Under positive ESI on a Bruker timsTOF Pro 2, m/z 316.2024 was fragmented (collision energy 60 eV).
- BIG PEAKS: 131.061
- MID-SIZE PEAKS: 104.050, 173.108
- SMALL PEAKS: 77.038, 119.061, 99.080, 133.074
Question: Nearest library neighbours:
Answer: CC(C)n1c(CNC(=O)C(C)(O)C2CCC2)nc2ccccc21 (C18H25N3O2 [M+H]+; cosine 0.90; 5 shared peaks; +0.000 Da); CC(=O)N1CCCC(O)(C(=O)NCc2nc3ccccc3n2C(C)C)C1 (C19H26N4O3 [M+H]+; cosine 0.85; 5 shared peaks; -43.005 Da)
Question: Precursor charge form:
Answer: [M+H]+
Question: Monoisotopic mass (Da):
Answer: 315.1947
Question: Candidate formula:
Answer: C18H25N3O2
Question: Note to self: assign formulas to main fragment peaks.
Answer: 173.108 C11H13N2+, 131.061 C8H7N2+, 77.038 C6H5+
Question: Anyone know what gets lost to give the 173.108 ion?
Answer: C7H13NO2
Question: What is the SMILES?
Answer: n1(C(C)C)c(CNC(=O)C2CCCOC2C)nc2ccccc21
